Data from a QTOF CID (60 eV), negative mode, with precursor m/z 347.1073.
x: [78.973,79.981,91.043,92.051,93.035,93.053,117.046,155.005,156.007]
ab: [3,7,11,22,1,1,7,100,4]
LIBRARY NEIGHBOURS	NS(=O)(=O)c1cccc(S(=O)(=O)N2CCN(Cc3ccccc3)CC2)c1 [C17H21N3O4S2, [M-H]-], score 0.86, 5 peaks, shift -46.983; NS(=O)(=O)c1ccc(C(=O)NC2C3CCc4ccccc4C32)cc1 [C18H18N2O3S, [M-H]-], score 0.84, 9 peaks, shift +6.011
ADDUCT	[M-H]-
FORMULA	C17H20N2O4S
NAME	N-(1-methoxy-2-phenylpropan-2-yl)-4-sulfamoylbenzamide
SMILES	COCC(C)(NC(=O)c1ccc(S(N)(=O)=O)cc1)c1ccccc1
